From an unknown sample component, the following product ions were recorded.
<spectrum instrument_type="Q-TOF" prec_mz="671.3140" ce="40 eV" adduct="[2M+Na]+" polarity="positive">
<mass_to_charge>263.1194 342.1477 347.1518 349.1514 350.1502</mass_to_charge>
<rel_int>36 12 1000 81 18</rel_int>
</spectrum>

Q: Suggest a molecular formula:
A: C15H24N4O2S
Q: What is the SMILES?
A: c1(C)nc(C2(NC(=O)NC3CCCC3SC)CCCC2)no1
